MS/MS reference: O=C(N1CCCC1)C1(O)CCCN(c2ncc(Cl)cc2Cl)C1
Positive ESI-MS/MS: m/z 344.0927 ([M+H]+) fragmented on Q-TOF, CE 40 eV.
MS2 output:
masses = [72.082, 98.060, 174.983, 188.998, 227.015, 245.025, 255.009]
heights = [8, 20, 100, 3, 15, 53, 16]
ann = ["C4H10N+", "C5H8NO+", "C6H5Cl2N2+", "C7H7Cl2N2+", "C10H9Cl2N2+", "C10H11Cl2N2O+", "C11H9Cl2N2O+"]
CCS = 174.4
